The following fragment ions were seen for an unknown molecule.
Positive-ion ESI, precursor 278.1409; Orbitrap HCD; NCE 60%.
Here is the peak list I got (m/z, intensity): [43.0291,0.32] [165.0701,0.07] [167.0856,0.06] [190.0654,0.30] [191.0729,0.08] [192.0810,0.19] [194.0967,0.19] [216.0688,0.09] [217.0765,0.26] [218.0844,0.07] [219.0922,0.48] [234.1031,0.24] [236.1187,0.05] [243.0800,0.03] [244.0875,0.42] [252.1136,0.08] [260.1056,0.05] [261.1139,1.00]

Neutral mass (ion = [M+H]+): 278.1409 - 1.0073 = 277.1336 Da.
Note: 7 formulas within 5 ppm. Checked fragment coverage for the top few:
C13H16FN5O -1.0 ppm, 49%
C16H15N5 +3.2 ppm, 87%
C8H16F5N5 +3.7 ppm, 79%
Peak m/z 194.0967 is consistent with C14H12N+, a subformula of C16H15N5 but not of C8H16F5N5.
Taking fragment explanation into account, C16H15N5 ranks highest (+3.2 ppm; RDBE 12).
Assigned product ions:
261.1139 C16H13N4+, loss of ammonia (H3N)
244.0875 C16H10N3+, loss of H6N2
234.1031 C15H12N3+, loss of CH4N2
219.0922 C15H11N2+, loss of CH5N3
217.0765 C15H9N2+, loss of CH7N3
190.0654 C14H8N+, loss of C2H8N4
43.0291 CH3N2+, loss of C15H13N3
Bond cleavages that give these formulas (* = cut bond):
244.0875 *C(=N)c1ccc(-c2cc3ccc(C(*)=N)cc3[nH]2)cc1
190.0654 *c1ccc(-c2cc3ccc(*)cc3[nH]2)cc1
Identified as dapi (C16H15N5); SMILES: N=C(N)c1ccc(-c2cc3ccc(C(=N)N)cc3[nH]2)cc1
